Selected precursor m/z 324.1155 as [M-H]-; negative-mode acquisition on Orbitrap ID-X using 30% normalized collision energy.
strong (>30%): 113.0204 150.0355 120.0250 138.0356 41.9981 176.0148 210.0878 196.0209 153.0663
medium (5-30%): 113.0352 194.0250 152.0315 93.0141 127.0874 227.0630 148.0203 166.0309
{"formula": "C15H17F2N3O3", "smiles": "CC1CN(C(=O)CNC(=O)c2ccc(F)cc2F)CC(=O)N1C", "name": "N-[2-(3,4-dimethyl-5-oxopiperazin-1-yl)-2-oxoethyl]-2,4-difluorobenzamide"}
